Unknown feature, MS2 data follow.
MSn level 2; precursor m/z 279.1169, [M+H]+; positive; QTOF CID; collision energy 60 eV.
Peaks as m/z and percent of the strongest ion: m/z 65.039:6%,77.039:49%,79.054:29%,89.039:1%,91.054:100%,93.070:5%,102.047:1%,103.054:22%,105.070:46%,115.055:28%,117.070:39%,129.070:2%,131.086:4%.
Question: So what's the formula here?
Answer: C14H18N2O2S
Question: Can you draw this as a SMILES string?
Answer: Cc1ccn(S(=O)(=O)c2ccc(C(C)(C)C)cc2)n1
